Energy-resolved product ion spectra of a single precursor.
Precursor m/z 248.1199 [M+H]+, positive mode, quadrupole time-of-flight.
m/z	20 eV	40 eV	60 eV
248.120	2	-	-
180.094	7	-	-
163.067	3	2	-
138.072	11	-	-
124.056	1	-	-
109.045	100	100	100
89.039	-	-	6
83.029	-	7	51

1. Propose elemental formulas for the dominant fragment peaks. 138.072 C8H9FN+, 109.045 C7H6F+
2. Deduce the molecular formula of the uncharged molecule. C13H14FN3O
3. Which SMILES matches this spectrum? c1(CNCc2ccc(F)cc2)noc(C2CC2)n1
4. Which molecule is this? [(5-cyclopropyl-1,2,4-oxadiazol-3-yl)methyl][(4-fluorophenyl)methyl]amine
